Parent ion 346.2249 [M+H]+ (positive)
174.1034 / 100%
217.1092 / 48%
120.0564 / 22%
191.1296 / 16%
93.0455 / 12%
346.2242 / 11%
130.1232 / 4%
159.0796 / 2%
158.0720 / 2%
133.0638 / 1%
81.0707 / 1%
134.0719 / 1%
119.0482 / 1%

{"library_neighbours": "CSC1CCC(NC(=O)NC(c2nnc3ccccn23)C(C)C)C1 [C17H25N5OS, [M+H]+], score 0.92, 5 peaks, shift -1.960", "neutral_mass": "345.2165", "candidate_formulas": "C10H29ClFN9O (+2.5 ppm), C18H27N5O2 (+3.3 ppm), C13H25F2N9 (-7.2 ppm); 17 CHNOPSFCl formulas within 10 ppm", "formula": "C18H27N5O2", "fragments": "217.1092 C11H13N4O+; 191.1296 C10H15N4+; 174.1034 C10H12N3+; 120.0564 C6H6N3+; 93.0455 C5H5N2+", "groups": "methoxy; urea; pyridine", "smiles": "c12ccccn1c(C(NC(=O)NCC1(COC)CCC1)C(C)C)nn2", "instrument": "Bruker timsTOF Pro 2", "collision_energy": "stepped 20/40/60 eV", "ccs": "187.6"}
